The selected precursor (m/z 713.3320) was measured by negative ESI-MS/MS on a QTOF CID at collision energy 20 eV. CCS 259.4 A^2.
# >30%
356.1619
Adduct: [2M-H]-
Formula: C19H23N3O4
Rdbe: 10
